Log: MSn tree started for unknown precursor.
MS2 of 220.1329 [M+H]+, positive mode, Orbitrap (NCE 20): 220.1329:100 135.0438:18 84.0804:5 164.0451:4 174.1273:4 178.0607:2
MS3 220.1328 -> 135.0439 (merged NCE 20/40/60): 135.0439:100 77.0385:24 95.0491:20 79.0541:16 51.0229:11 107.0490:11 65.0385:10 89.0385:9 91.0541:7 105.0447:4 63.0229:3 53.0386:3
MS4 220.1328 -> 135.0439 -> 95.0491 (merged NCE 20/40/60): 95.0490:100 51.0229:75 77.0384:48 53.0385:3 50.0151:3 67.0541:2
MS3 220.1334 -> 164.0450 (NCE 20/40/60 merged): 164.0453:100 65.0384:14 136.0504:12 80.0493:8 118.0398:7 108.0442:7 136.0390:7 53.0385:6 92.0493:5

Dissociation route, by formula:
C13H18NO2+ -(C5H11N)-> C8H7O2+ -(C2O)-> C6H7O+
Give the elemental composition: C13H17NO2. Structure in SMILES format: O=C(O)c1cccc(CN2CCCCC2)c1.
